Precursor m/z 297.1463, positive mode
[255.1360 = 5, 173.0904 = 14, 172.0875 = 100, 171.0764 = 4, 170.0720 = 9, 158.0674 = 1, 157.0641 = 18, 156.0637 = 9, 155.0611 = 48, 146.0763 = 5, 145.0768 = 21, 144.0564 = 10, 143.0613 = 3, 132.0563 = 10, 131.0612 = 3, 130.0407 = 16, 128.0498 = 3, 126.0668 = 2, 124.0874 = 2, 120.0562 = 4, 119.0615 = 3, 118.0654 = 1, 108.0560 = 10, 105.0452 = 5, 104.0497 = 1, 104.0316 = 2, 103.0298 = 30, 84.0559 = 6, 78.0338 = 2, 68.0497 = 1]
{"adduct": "[M+H]+", "neutral_mass": "296.1386", "candidate_formulas": "C15H16N6O (+1.6 ppm), C14H21ClN4O (-4.6 ppm), C20H18F2 (+4.6 ppm); 30 CHNOPSFCl formulas within 10 ppm", "formula": "C15H16N6O", "fragments": "172.0875 C10H10N3+, 155.0611 C10H7N2+, 145.0768 C9H9N2+, 144.0564 C8H6N3+, 132.0563 C7H6N3+, 130.0407 C7H4N3+, 108.0560 C5H6N3+, 103.0298 C6H3N2+", "groups": "amide; nitrile; pyridine; pyrrolidine; pyrazole", "smiles": "CC(=O)Nc1ccn(C2CCN(c3ncccc3C#N)C2)n1", "instrument": "Bruker timsTOF Pro 2", "collision_energy": "40 eV", "ccs": "164.6"}
